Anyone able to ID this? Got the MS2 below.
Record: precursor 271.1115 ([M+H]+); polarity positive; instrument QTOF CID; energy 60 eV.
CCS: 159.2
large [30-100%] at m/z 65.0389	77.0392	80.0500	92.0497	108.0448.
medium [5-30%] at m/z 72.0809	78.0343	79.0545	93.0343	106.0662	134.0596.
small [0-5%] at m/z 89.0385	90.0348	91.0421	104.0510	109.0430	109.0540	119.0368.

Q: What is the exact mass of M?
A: 270.1038
Q: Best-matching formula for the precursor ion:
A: C12H19N2O3S+
Q: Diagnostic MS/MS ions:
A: 77.0392 = phenyl
Q: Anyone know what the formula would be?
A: C12H18N2O3S
Q: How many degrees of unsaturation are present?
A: 5
Q: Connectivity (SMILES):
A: CCN(CC)S(=O)(=O)c1ccc(NC(C)=O)cc1
